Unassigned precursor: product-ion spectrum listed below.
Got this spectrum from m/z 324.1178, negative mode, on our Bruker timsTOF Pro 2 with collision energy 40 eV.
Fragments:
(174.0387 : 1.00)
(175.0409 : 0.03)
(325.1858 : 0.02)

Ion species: [M-H]-
Anyone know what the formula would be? C18H19N3OS
Please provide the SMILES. Cc1cnccc1-c1ccc(C(=O)NCC2(C#N)CCCC2)s1
Which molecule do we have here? N-[(1-cyanocyclopentyl)methyl]-5-(3-methylpyridin-4-yl)thiophene-2-carboxamide
